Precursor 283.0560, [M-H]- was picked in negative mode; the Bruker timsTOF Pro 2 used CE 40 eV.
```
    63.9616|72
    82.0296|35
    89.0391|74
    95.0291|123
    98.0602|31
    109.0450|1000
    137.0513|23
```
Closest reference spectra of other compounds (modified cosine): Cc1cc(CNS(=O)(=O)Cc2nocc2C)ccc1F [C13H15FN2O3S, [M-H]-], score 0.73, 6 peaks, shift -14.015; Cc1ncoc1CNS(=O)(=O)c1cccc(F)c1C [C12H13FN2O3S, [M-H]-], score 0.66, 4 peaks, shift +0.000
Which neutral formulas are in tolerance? C12H13FN2O3S (+0.7 ppm), C13H6F2N6 (+3.8 ppm), C7H17ClN6S2 (-4.2 ppm), C7H13F5N2O2S (+5.2 ppm); 47 CHNOPSFCl formulas within 10 ppm
Provide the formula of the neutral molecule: C12H13FN2O3S
In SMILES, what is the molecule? N(Cc1cccc(F)c1)S(=O)(=O)Cc1nocc1C
